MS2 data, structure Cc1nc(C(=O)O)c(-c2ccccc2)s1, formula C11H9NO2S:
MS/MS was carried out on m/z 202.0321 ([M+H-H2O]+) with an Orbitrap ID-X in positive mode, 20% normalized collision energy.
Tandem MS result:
> 30 %: [133.0103 161.0052]
5–30 %: [151.0209 174.0369 [C10H8NS+] 202.0320 [C11H8NOS+]]
